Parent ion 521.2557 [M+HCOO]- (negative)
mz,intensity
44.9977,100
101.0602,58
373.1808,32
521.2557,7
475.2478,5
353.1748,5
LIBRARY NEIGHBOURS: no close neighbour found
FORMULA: C27H37FO6
CLASS: Steroids and steroid derivatives / Hydroxysteroids
GROUPS: ester, ketone, alcohol, steroid-type tetracycle
SMILES: CCCCC(=O)OC1(C(=O)CO)C(C)CC2C3CCC4=CC(=O)C=CC4(C)C3(F)C(O)CC21C
NAME: Betamethasone valerate
INSTRUMENT: Orbitrap ID-X
COLLISION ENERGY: NCE 20
